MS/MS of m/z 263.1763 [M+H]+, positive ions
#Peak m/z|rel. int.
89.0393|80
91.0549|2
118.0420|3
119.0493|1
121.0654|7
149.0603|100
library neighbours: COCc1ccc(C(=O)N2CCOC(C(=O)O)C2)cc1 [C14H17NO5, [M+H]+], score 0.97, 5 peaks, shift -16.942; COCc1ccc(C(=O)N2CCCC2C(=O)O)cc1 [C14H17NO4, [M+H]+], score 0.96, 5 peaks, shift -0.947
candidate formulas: C12H23FN2O3 (-0.9 ppm), C13H27O3P (-2.9 ppm), C15H22N2O2 (+3.4 ppm), C8H19FN8O (+9.3 ppm); 8 CHNOPSFCl formulas within 10 ppm
formula: C15H22N2O2
fragments: 149.0603 C9H9O2+, 121.0654 C8H9O+, 89.0393 C7H5+
smiles: COCc1ccc(C(=O)N2CCCN(C)CC2)cc1
instrument: Bruker timsTOF Pro 2
collision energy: 40 eV
